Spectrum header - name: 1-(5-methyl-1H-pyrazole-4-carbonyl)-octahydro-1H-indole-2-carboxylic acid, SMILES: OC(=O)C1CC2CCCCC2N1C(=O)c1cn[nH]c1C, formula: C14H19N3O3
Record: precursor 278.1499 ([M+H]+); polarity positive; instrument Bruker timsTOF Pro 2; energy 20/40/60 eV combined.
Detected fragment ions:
109.041 -- 100 (C5H5N2O+); 170.119 -- 99 (C9H16NO2+); 124.113 -- 34 (C8H14N+); 278.151 -- 7 (C14H20N3O3+); 81.071 -- 4 (C6H9+); 74.025 -- 3 (C2H4NO2+); 82.030 -- 3 (C4H4NO+); 232.146 -- 2 (C13H18N3O+)
CCS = 163.0
